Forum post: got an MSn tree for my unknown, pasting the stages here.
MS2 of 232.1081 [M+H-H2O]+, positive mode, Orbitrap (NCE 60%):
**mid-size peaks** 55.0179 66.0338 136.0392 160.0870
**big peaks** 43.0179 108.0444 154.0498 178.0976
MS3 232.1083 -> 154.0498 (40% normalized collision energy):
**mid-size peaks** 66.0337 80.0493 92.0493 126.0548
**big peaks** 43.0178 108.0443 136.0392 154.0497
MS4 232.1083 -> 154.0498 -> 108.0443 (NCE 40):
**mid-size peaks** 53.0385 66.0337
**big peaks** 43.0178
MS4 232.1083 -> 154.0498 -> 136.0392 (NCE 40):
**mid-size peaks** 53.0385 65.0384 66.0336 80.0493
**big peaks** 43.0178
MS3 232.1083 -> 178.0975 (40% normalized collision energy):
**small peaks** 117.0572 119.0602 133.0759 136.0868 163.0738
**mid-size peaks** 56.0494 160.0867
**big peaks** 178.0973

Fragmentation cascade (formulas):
C12H14N3O2+ -(C3H2O)-> C9H12N3O+
Formula	C12H15N3O3
Smiles	Cc1cc(=O)n(CCC(=O)O)c2nn(C)c(C)c12
